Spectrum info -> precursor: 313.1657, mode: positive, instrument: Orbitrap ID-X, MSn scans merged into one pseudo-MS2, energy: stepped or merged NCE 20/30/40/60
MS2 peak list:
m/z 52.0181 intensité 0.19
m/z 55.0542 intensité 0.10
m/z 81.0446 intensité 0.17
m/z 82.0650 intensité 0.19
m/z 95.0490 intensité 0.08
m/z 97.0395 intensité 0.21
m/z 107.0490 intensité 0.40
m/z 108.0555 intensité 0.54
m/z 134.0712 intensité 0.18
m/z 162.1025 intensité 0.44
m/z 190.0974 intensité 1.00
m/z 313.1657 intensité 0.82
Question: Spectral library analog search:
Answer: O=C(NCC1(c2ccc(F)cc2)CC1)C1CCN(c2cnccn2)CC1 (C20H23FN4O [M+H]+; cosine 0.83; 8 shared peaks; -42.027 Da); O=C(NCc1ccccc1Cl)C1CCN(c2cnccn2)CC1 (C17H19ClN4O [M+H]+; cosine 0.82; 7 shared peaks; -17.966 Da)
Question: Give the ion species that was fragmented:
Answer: [M+H]+
Question: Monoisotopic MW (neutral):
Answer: 312.1586
Question: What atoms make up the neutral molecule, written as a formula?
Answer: C17H20N4O2
Question: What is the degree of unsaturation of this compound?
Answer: 10
Question: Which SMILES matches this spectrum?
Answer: O=C(NCc1cccc(O)c1)C1CCN(c2cnccn2)CC1
